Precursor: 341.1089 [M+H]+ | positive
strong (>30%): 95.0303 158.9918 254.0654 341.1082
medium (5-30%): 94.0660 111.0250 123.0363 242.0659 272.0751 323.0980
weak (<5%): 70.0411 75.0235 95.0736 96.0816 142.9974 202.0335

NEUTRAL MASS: 340.1005
FORMULA: C14H17FN4O3S
FRAGMENTS: 323.0980 C14H16FN4O2S+, 272.0751 C12H15FNO3S+, 254.0654 C12H13FNO2S+, 242.0659 C11H13FNO2S+, 158.9918 C6H4FO2S+, 96.0816 C6H10N+, 95.0303 C6H4F+, 75.0235 C6H3+
NEUTRAL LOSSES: H2O (water) to 323.0980
SMILES: O=S(=O)(c1ccccc1F)N1CCCC(O)(Cn2ccnn2)C1
INSTRUMENT: Bruker timsTOF Pro 2
COLLISION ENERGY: 20/40/60 eV combined
CCS: 171.8
